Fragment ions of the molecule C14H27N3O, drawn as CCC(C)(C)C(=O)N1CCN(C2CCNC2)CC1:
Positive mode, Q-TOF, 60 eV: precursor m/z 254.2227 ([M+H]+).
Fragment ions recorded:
strong (>30%): 68.0494 [C4H6N+] 70.0660 [C4H8N+] 71.0860 [C5H11+] 83.0602 [C4H7N2+] 84.0684 [C4H8N2+] 85.0762 [C4H9N2+] 99.0919 [C5H11N2+] 112.0752 [C6H10NO+]
